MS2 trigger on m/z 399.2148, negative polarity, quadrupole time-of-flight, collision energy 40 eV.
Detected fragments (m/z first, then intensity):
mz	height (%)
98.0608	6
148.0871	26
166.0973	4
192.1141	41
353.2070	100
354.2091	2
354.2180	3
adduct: [M+HCOO]-
formula: C19H26N6O
smiles: C1(CNc2cc(C)nc(C3CC3)n2)CCC(=O)N(C)C1c1cnn(C)c1
